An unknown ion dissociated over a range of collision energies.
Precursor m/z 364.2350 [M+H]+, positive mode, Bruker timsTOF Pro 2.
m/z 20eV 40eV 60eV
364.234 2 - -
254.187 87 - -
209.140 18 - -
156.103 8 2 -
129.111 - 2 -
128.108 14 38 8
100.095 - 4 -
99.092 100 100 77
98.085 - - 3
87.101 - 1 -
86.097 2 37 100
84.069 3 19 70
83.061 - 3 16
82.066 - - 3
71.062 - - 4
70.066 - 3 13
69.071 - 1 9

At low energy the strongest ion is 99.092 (C5H11N2+), but at high energy 86.097 (C5H12N+) outgrows it.
Molecular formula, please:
C18H29N5O3
In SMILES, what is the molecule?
n1c(C2CC2)noc1C1CN(C(=O)C(NC(C)=O)C(C)CC)CCN1C
